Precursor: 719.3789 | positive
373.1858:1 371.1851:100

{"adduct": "[2M+Na]+", "neutral_mass": "348.1950", "formula": "C21H24N4O", "instrument": "Bruker timsTOF Pro 2", "collision_energy": "40 eV", "ccs": "283.6"}
